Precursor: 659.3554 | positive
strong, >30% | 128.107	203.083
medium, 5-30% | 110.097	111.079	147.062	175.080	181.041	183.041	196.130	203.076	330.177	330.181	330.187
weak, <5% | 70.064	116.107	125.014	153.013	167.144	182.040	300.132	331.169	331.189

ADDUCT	[2M+H]+
FORMULA	C18H23N3O3
FRAGMENTS	330.181 C18H24N3O3+, 203.083 C11H11N2O2+, 128.107 C7H14NO+, 111.079 C7H11O+, 110.097 C7H12N+, 70.064 C4H8N+
SMILES	O=C(CCCc1ccc2[nH]c(=O)[nH]c2c1)N1CC(C2CCOC2)C1
INSTRUMENT	Bruker timsTOF Pro 2
COLLISION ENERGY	60 eV
CCS	239.3
